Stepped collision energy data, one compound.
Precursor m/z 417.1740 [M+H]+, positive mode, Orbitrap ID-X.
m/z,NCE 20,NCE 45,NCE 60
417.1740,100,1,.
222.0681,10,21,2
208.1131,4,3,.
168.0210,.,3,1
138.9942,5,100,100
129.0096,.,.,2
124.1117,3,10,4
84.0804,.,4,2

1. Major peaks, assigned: 222.0681 C12H13ClNO+, 124.1117 C8H14N+
2. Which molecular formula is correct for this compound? C23H26ClFN2O2
3. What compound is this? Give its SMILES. O=C(c1ccc(Cl)cc1)N1CCC(N2CCC(Oc3ccccc3F)CC2)CC1
